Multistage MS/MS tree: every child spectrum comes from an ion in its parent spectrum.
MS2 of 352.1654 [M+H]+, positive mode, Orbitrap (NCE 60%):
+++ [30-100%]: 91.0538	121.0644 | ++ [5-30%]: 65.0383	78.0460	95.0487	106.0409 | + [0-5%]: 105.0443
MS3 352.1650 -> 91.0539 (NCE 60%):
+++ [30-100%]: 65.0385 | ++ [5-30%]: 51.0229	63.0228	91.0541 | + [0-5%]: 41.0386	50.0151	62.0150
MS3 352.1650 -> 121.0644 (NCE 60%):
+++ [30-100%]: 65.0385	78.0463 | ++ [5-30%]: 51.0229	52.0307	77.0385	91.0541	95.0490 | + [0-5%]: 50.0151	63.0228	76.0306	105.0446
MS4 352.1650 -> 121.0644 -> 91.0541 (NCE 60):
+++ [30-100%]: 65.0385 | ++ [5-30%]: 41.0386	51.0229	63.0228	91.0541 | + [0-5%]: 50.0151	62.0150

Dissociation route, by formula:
C20H22N3O3+ -(C13H15N3O3)-> C7H7+
C20H22N3O3+ -(C12H13N3O2)-> C8H9O+ -(CH2O)-> C7H7+
What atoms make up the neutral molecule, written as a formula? C20H21N3O3. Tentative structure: COc1cccc(CN(C)C(=O)c2cc(C3CC3)nc3onc(C)c23)c1.
